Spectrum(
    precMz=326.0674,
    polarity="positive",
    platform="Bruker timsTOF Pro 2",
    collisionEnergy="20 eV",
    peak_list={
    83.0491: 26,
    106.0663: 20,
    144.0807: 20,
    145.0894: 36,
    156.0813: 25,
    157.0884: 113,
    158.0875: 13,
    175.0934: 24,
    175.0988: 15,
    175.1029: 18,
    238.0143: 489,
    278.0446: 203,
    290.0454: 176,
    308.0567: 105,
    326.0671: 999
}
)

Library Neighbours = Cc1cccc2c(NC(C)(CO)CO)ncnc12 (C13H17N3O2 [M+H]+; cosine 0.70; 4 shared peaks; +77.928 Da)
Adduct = [M+H]+
Formula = C12H14F3NO4S
Neutral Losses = H2O (water) to 308.0567; H4O2 (two waters) to 290.0454
Smiles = O=S(=O)(c1ccccc1NCC1(CO)COC1)C(F)(F)F
